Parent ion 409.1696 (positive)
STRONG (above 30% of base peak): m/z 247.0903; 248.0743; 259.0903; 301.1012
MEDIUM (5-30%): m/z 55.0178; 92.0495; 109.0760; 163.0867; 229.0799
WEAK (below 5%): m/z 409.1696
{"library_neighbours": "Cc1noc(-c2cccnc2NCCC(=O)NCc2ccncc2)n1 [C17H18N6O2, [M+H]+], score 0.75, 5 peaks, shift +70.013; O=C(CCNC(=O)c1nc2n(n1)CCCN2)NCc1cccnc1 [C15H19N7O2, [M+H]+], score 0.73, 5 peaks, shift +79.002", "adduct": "[M+H]+", "formula": "C22H24N4O2S", "precursor_ion": "C22H25N4O2S+", "smiles": "C(CC(=O)NCc1cccnc1)NC(=O)c1csc(-c2ccc(C(C)C)cc2)n1", "instrument": "Orbitrap ID-X", "collision_energy": "NCE 30"}
